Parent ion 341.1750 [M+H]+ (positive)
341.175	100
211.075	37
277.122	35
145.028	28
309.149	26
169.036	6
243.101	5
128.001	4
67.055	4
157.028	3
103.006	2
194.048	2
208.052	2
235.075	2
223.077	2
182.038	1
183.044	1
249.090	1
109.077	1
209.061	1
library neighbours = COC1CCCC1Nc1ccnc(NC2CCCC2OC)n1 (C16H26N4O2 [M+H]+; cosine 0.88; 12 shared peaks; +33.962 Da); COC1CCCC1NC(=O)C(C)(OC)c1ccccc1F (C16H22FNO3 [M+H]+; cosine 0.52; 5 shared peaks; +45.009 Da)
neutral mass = 340.1666
candidate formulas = C9H25ClN10S (+1.3 ppm), C19H26F2OS (+1.4 ppm), C16H25ClN4O2 (+3.3 ppm), C11H23ClF2N8 (-7.4 ppm), C9H21F5N6O2 (+9.1 ppm); 46 CHNOPSFCl formulas within 10 ppm
formula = C16H25ClN4O2
fragments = 309.149 C15H22ClN4O+, 277.122 C14H18ClN4+, 243.101 C10H16ClN4O+, 145.028 C4H6ClN4+, 128.001 C4H3ClN3+, 67.055 C5H7+
neutral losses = CH4O (methanol) to 309.149
rdbe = 6
smiles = c1nc(NC2CCCC2OC)nc(NC2CCCC2OC)c1Cl
instrument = Bruker timsTOF Pro 2
collision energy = stepped 20/40/60 eV
ccs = 185.8
